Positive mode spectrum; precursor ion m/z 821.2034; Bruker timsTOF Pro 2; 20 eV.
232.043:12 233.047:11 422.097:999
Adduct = [2M+Na]+
Formula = C20H21N3O2S2
Precursor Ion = C40H42N6NaO4S4+
Groups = urea; benzene ring; thiazole
Smiles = O=S(C)CC(NC(=O)Nc1ncc(-c2ccccc2C)s1)c1ccccc1
